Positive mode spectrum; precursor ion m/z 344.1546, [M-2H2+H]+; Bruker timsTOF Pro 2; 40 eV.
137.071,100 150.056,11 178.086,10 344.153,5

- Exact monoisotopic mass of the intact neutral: 347.1780
- Predicted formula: C17H25N5OS
- Exercise: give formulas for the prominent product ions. 137.071 C7H9N2O+
- Equivalents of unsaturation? 8
- Structure, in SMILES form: CCc1cc(C(=O)Nc2nc(CN3CCCCCC3)cs2)n(C)n1
